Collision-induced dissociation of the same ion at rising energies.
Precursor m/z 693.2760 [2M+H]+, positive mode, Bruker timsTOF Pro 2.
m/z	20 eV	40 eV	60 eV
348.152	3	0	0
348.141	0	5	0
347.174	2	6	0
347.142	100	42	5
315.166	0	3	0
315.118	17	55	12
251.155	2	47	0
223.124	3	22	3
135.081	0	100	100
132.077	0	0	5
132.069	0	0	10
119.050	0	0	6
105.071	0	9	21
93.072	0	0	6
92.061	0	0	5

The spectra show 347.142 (C18H23N2O3S+) as the strongest signal at low energy, with 135.081 (C9H11O+) taking its place at high energy.
FRAGMENTS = 347.142 C18H23N2O3S+, 251.155 C17H19N2+, 223.124 C15H15N2+, 135.081 C9H11O+, 105.071 C8H9+
FORMULA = C18H22N2O3S
SMILES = COCc1ccc(CNc2cccc(N3CCCS3(=O)=O)c2)cc1
